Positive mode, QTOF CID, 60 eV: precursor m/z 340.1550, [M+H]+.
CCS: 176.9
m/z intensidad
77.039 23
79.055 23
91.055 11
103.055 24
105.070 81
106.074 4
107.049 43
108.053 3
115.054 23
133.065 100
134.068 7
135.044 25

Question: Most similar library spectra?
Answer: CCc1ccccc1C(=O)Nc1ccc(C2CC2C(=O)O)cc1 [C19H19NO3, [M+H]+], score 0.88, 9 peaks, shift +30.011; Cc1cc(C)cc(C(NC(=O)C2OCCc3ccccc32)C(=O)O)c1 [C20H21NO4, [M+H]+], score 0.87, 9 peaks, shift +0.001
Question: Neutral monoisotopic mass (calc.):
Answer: 339.1471
Question: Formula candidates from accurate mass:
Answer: C20H21NO4 (+2.0 ppm), C10H22FN7O3S (-3.4 ppm), C12H26ClN5O2S (-5.5 ppm), C13H26FN3O2S2 (+7.9 ppm), C18H20F3NO2 (+9.2 ppm); 46 CHNOPSFCl formulas within 10 ppm
Question: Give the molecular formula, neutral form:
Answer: C20H21NO4
Question: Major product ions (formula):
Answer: 135.044 C8H7O2+; 133.065 C9H9O+; 107.049 C7H7O+; 105.070 C8H9+; 103.055 C8H7+
Question: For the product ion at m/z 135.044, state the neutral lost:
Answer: C12H15NO2
Question: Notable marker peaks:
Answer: 91.055 = benzyl/tropylium; 77.039 = phenyl
Question: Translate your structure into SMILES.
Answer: CN(Cc1ccc(C(=O)O)cc1)C(=O)CC1OCCc2ccccc21
